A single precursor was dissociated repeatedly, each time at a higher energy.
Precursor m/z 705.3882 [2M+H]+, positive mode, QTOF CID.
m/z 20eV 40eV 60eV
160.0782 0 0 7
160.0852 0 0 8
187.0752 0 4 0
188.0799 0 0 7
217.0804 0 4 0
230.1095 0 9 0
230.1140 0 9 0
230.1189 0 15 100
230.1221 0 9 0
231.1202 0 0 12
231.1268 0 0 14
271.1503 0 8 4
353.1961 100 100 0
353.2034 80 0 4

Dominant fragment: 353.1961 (C20H25N4O2+) at low energy, 230.1189 (C14H16NO2+) at high energy.
{"formula": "C20H24N4O2", "smiles": "Cc1ccc2c(CC(=O)N3CCNCC3c3cnn(C)c3)coc2c1C"}
